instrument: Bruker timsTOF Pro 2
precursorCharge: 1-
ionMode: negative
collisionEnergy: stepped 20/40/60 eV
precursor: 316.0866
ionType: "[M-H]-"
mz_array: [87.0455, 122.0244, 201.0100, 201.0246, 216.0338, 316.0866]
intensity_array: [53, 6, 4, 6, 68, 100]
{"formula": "C13H19NO6S", "smiles": "COC(=O)C(C)CNS(=O)(=O)c1ccc(OC)c(OC)c1", "name": "methyl 3-(3,4-dimethoxybenzenesulfonamido)-2-methylpropanoate"}
